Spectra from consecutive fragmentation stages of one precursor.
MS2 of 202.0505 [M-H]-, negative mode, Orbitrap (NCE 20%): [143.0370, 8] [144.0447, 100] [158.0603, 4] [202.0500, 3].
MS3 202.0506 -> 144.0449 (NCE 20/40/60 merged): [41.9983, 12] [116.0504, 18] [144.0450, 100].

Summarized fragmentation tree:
C11H8NO3- -(C2H2O2)-> C9H6NO-
Neutral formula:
C11H9NO3
How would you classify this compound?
Organoheterocyclic compounds / Quinolines and derivatives
Suggested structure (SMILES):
COc1cc(C(=O)O)c2ccccc2n1
